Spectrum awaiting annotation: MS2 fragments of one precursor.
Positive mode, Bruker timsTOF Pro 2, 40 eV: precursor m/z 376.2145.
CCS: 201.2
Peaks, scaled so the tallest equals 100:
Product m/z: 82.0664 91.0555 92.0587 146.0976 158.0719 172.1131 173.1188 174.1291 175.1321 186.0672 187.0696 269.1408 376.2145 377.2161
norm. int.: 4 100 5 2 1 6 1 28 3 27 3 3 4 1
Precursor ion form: [M+H]+. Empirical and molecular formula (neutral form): C22H25N5O. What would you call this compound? N-(1-benzylpiperidin-4-yl)-4-[(1H-1,2,4-triazol-1-yl)methyl]benzamide. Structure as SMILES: n1cnn(Cc2ccc(C(=O)NC3CCN(Cc4ccccc4)CC3)cc2)c1.
